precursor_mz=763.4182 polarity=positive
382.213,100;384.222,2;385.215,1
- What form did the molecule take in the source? [2M+H]+
- What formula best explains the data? C22H27N3O3
- MS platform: Bruker timsTOF Pro 2
- CE: 20 eV
- CCS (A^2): 284.9
